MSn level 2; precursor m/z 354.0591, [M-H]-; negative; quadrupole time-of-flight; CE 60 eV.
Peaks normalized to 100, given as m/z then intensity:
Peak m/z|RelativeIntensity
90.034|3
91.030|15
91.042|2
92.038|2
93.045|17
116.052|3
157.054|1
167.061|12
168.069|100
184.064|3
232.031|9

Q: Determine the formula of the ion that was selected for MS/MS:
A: C14H16N3O4S2-
Q: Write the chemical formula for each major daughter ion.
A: 232.031 C11H8N2O2S-, 93.045 C5H5N2-, 91.030 C5H3N2-
Q: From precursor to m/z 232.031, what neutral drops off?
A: C3H8NO2S
Q: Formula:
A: C14H17N3O4S2
Q: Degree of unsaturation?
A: 8
Q: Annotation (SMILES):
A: CCN(C)S(=O)(=O)c1ccc(S(=O)(=O)Nc2ccccn2)cc1
